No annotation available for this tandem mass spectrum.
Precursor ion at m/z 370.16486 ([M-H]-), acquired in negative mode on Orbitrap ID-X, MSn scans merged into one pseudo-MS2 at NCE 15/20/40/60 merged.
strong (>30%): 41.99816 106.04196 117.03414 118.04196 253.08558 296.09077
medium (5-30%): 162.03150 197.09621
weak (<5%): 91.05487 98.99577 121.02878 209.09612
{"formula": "C21H25NO5", "class": "Amino acids, peptides, and analogues", "groups": "carboxylic acid, carbamate, benzene ring", "smiles": "CC(C)(C)OC(=O)NC(Cc1ccc(OCc2ccccc2)cc1)C(=O)O", "name": "Boc-Tyr(Bzl)-OH"}
